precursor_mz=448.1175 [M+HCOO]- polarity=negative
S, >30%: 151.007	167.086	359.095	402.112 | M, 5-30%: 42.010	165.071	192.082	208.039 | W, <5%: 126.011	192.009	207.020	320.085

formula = C22H18ClN5O
groups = amide; benzene ring; aryl chloride
smiles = O=C(NCc1nnnn1-c1ccc(Cl)cc1)C(c1ccccc1)c1ccccc1
instrument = Orbitrap ID-X, MSn scans merged into one pseudo-MS2
collision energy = merged NCE 15/20/40/60
